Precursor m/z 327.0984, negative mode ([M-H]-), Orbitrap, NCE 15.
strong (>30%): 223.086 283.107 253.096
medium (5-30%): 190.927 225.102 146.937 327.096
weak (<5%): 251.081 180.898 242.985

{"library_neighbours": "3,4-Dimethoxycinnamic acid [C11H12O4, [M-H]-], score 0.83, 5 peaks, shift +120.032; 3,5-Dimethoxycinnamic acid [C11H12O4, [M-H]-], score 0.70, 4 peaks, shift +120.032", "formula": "C17H16N2O5", "class": "Organoheterocyclic compounds > Diazanaphthalenes > Naphthyridines", "smiles": "n1c(O)c2c(C)nc(C)c(C(=O)O)c2c2cc(OC)c(OC)cc12"}
